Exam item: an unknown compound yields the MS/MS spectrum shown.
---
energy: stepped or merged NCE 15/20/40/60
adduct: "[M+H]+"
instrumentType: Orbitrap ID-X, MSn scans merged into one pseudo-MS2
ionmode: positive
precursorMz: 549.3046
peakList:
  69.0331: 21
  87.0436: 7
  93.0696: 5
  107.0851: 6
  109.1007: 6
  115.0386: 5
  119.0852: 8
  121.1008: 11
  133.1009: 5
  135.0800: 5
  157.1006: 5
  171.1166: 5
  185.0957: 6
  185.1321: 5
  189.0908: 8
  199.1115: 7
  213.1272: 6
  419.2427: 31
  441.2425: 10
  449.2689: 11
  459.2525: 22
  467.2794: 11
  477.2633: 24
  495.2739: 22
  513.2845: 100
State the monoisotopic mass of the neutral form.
548.2985
Precursor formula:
C30H45O9+
Fragment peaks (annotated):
513.2845 C30H41O7+; 495.2739 C30H39O6+; 477.2633 C30H37O5+; 419.2427 C24H35O6+; 69.0331 C4H5O+
Give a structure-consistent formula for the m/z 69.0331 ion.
C4H5O+
Can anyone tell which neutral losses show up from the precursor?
H4O2 (two waters) to 513.2845
Proposed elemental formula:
C30H44O9
Which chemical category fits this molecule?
Prenol lipids
Pathway/superclass/class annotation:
Terpenoids > Triterpenoids
What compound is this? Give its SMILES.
CC(CC(=O)CC(C)(O)C1CC(=O)C2(C)C3=C(C(=O)C(O)C12C)C1(C)CCC(O)C(C)(C)C1CC3O)C(=O)O
Which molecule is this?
20-Hydroxylganoderic acid G
